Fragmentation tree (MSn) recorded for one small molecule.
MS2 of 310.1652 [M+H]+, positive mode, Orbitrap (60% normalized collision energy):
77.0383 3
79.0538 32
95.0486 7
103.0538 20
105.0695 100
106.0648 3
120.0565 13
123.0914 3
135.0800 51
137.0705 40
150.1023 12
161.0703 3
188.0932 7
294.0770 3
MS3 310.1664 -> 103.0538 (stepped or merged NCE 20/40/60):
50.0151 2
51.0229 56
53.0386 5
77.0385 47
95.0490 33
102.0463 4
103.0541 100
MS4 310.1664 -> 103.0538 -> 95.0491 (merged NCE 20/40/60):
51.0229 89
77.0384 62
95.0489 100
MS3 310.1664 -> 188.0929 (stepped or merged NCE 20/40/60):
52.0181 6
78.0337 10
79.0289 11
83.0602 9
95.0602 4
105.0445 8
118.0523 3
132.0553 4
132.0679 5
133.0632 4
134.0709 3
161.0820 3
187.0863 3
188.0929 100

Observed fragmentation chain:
C17H20N5O+ -(C9H13N5O)-> C8H7+
C17H20N5O+ -(C8H10O)-> C9H10N5+
Question: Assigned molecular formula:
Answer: C17H19N5O
Question: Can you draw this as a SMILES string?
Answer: COc1ccccc1CCNc1cc(-n2cc(C)cn2)ncn1
